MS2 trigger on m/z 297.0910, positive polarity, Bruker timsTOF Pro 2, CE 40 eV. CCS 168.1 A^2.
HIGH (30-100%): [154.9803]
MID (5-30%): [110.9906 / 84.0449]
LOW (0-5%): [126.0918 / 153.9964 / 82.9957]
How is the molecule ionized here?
[M+H]+
Which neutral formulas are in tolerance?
C13H16N2O4S (+2.2 ppm), C11H18FO6P (+4.1 ppm), C10H14F2N2O6 (+5.8 ppm), C14H17O5P (+8.0 ppm); 48 CHNOPSFCl formulas within 10 ppm
Composition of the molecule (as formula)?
C13H16N2O4S
MS2 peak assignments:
154.9803 C6H3O3S+, 110.9906 C5H3OS+, 84.0449 C4H6NO+
Q: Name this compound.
5-{[2-oxo-1-(propan-2-yl)pyrrolidin-3-yl]carbamoyl}thiophene-2-carboxylic acid
Resolved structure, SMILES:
CC(C)N1CCC(NC(=O)c2ccc(C(=O)O)s2)C1=O
